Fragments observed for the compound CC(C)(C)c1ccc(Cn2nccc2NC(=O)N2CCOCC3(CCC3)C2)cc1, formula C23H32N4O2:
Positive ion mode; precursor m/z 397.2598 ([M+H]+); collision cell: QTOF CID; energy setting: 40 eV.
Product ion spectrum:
81.0701 [44] = C6H9+; 105.0702 [95] = C8H9+; 117.0698 [44] = C9H9+; 119.0858 [109] = C9H11+; 132.0938 [126] = C10H12+; 142.1228 [60] = C8H16NO+; 147.1172 [999] = C11H15+; 256.1448 [42] = C15H18N3O+
